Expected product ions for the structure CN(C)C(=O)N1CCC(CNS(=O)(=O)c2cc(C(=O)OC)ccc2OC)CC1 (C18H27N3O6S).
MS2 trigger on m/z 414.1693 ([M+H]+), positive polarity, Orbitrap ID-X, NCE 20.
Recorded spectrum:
30-100%	369.1106
5-30%	72.0439	98.0959	247.0266	258.0427	414.1684
0-5%	124.0751	139.0859	229.0170	337.0853	343.1320	355.0951
